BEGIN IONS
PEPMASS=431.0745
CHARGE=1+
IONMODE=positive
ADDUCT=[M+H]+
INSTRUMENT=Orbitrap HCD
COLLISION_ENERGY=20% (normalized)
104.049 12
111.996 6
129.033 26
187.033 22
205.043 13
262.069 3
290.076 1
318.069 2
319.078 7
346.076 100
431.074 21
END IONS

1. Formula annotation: C21H14N6OS2
2. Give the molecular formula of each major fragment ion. 346.076 C18H12N5OS+; 111.996 C3H2N3S+
3. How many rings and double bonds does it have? 18
4. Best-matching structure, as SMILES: O=c1c(N=Nc2nccs2)c(-c2ccccc2)[nH]n1-c1nc(-c2ccccc2)cs1
5. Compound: BTSA1
